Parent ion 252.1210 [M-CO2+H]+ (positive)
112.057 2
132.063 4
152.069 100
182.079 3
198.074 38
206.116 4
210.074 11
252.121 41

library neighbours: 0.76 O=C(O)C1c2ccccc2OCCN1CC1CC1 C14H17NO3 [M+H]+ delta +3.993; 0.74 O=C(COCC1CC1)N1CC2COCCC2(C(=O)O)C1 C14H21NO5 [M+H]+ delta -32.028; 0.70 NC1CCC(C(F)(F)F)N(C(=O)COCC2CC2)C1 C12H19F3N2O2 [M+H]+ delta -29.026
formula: C12H16F3NO4
precursor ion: C11H17F3NO2+
fragments: 210.074 C8H11F3NO2+; 198.074 C7H11F3NO2+; 152.069 C6H9F3N+
smiles: O=C(O)C1CC(C(F)(F)F)CCN1C(=O)OCC1CC1
name: 1-[(cyclopropylmethoxy)carbonyl]-4-(trifluoromethyl)piperidine-2-carboxylic acid
instrument: Bruker timsTOF Pro 2
collision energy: stepped 20/40/60 eV
ccs: 156.7
